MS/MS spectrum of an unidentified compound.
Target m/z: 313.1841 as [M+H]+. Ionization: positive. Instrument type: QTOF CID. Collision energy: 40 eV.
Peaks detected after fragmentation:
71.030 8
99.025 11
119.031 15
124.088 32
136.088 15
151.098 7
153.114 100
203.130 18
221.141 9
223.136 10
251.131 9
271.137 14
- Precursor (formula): C15H23F2N4O+
- Major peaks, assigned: 271.137 C12H17F2N4O+; 251.131 C12H16FN4O+; 221.141 C11H17N4O+; 151.098 C7H11N4+; 119.031 C5H5F2O+; 99.025 C5H4FO+; 71.030 C4H4F+
- Assign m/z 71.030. C4H4F+
- Give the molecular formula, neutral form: C15H22F2N4O
- Tentative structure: CC(C)n1cnnc1C1CCCN(C(=O)C2C(C)C2(F)F)C1
